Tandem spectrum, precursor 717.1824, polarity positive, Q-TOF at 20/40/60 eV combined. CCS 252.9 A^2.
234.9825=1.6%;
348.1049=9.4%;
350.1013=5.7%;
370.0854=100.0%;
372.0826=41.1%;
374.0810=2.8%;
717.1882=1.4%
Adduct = [2M+Na]+
Neutral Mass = 347.0958
Formula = C15H22ClNO4S
